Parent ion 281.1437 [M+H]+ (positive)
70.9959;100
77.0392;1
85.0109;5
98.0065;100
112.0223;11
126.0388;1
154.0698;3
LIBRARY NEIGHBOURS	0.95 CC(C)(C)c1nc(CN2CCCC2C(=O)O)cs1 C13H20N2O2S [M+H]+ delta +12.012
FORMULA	C13H20N4OS
FRAGMENTS	98.0065 C4H4NS+
RDBE	6
NAME	1-{1-[(2-tert-butyl-1,3-thiazol-4-yl)methyl]-1H-1,2,3-triazol-4-yl}propan-2-ol
SMILES	CC(O)Cc1cn(Cc2csc(C(C)(C)C)n2)nn1
INSTRUMENT	Bruker timsTOF Pro 2
COLLISION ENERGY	60 eV
CCS	169.1
